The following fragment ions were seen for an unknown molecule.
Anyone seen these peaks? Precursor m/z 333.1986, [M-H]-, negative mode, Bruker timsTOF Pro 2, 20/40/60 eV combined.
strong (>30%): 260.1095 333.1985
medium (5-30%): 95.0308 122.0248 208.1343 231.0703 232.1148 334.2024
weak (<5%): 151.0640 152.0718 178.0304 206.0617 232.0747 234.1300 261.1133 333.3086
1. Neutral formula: C19H27FN2O2
2. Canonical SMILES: CC(C)(C)NC(=O)CC1(C(=O)NCc2ccc(F)cc2)CCCC1
